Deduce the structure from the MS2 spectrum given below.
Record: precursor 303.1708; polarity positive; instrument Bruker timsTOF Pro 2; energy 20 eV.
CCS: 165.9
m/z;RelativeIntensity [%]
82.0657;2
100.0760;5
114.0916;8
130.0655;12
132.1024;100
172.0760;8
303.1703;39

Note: [M+H]+ assumed; M = 303.1708 - 1.0073 = 302.1635 Da.
21 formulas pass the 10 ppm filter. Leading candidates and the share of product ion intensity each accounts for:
C8H24FN6O3P +1.2 ppm, 99%
C17H22N2O3 +1.6 ppm, 100%
C14H23FN2O4 -2.2 ppm, 85%
C10H19FN8O2 +6.7 ppm, 91%
Parsimony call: C17H22N2O3 (+1.6 ppm, RDBE 8) beats C8H24FN6O3P, which covers the fragments equally but needs more heteroatom kinds.
Assigned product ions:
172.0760 C11H10NO+, loss of C6H13NO2
132.1024 C6H14NO2+, loss of C11H9NO
130.0655 C9H8N+, loss of C8H15NO3
114.0916 C6H12NO+, loss of C11H11NO2
100.0760 C5H10NO+, loss of C12H13NO2
Top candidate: 1-[(2S,4R)-2-(hydroxymethyl)-4-methoxypyrrolidin-1-yl]-3-(1H-indol-5-yl)propan-1-one, C17H22N2O3, SMILES COC1CC(CO)N(C(=O)CCc2ccc3[nH]ccc3c2)C1
